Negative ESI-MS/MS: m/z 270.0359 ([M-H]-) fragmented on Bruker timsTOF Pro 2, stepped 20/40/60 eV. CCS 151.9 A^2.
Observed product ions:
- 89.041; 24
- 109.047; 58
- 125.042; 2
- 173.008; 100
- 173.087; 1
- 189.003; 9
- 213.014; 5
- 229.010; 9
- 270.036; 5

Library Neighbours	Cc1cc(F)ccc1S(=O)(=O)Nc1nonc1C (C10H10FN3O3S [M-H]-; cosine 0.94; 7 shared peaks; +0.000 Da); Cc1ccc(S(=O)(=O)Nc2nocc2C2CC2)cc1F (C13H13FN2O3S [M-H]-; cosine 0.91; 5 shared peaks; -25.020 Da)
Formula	C10H10FN3O3S
Fragments	173.008 C7H6FO2S-; 109.047 C7H6F-
Smiles	c1(F)cccc(S(=O)(=O)Nc2nonc2C)c1C
Name	3-fluoro-2-methyl-N-(4-methyl-1,2,5-oxadiazol-3-yl)benzene-1-sulfonamide
